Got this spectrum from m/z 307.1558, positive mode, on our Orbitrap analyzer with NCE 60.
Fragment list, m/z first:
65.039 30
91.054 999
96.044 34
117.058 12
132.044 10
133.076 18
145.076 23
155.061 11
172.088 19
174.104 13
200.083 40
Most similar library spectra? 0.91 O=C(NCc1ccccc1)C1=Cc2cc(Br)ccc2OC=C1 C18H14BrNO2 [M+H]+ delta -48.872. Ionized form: [M+H]+. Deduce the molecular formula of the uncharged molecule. C18H18N4O. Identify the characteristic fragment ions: 91.054 = benzyl/tropylium. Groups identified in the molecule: amide; benzene ring; pyridine; pyrazole. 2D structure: CCc1c(C(=O)NCc2ccccc2)cnn1-c1ccccn1.
